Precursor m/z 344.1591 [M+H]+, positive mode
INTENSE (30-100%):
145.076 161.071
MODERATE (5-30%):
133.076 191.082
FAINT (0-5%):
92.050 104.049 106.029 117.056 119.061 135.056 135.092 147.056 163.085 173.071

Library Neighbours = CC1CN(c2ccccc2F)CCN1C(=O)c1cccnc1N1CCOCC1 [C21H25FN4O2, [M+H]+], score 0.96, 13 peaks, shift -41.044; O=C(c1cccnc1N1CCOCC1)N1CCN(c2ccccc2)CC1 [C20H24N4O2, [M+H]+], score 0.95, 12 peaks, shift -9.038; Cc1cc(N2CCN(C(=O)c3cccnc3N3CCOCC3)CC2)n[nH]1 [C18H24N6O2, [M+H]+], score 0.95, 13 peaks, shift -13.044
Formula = C16H20F3N3O2
Fragments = 191.082 C10H11N2O2+; 161.071 C9H9N2O+; 145.076 C9H9N2+
Name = 4-{3-[3-(trifluoromethyl)piperidine-1-carbonyl]pyridin-2-yl}morpholine
Smiles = O=C(c1cccnc1N1CCOCC1)N1CCCC(C(F)(F)F)C1
Instrument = Bruker timsTOF Pro 2
Collision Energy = 40 eV
Ccs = 173.6
